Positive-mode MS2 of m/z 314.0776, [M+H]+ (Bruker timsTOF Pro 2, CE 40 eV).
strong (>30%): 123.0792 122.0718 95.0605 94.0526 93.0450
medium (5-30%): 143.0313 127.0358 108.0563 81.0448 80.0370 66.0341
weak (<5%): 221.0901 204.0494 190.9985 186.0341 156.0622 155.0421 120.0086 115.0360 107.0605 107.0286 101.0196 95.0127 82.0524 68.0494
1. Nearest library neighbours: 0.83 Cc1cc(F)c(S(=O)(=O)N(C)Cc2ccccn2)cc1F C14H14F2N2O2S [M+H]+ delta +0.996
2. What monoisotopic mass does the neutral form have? 313.0697
3. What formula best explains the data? C13H13F2N3O2S
4. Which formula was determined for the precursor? C13H14F2N3O2S+
5. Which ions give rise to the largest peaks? 95.0605 C5H7N2+; 94.0526 C5H6N2+; 93.0450 C5H5N2+
6. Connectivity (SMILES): Cc1cc(F)c(S(=O)(=O)N(C)Cc2cnccn2)cc1F
